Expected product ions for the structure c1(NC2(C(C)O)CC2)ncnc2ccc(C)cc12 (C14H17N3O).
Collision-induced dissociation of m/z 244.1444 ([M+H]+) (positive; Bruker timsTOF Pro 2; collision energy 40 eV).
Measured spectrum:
strong (>30%): 144.0685 [C9H8N2+] 184.0873 [C11H10N3+]
medium (5-30%): 117.0578 130.0654 143.0613 [C9H7N2+] 157.0753 159.0917 160.0883 [C9H10N3+] 171.0919 183.0824 198.1029 [C12H12N3+] 210.1033 [C13H12N3+]
